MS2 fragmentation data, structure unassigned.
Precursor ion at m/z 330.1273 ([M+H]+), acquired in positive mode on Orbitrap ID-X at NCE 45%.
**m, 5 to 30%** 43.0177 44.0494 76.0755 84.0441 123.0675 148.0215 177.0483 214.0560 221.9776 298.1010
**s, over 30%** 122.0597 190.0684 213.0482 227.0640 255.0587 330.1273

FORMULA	C17H19N3O2S
GROUPS	amide, methoxy, benzene ring, imidazole, thiazole
SMILES	c1ccc(-c2cn3c(CCC(=O)NCCOC)csc3n2)cc1
